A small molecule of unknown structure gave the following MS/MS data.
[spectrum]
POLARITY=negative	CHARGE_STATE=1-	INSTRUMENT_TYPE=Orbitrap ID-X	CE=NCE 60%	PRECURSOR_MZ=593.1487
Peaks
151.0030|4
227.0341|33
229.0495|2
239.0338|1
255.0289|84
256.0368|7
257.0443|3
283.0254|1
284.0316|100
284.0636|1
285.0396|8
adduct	[M-H]-
formula	C27H30O15
name	Kaempferol-3-glucorhamnoside
smiles	CC1OC(OC2C(Oc3c(-c4ccc(O)cc4)oc4cc(O)cc(O)c4c3=O)OC(CO)C(O)C2O)C(O)C(O)C1O
